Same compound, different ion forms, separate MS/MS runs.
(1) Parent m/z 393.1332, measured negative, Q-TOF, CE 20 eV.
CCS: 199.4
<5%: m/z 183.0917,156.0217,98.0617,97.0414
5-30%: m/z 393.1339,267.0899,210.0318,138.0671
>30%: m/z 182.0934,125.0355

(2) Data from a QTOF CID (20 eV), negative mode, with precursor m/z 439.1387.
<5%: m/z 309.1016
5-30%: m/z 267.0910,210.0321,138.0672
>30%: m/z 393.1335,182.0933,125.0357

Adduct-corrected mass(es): 394.1405 from 393.1332 as [M-H]-, 394.1405 from 439.1387 as [M+HCOO]-.
Formula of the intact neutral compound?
C18H23ClN4O4
Fragment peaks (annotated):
from the [M-H]- precursor, 267.0899 C13H16ClN2O2-, 210.0318 C10H9ClNO2-, 182.0934 C8H12N3O2-, 138.0671 C6H8N3O-, 125.0355 C5H5N2O2-
Translate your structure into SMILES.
CCOc1cc(Cl)ccc1CNC(=O)N1CC(C)OC(c2nc(C)no2)C1
